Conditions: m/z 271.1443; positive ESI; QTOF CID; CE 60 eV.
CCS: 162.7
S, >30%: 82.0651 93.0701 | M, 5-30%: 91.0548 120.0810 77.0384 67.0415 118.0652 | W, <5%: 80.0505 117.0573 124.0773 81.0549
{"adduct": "[M+H-H2O]+", "precursor_ion": "C16H19N2O2+", "formula": "C16H20N2O3", "groups": "amide; alcohol; benzene ring", "smiles": "Cc1noc(C)c1C(C)C(=O)NCc1ccccc1CO"}
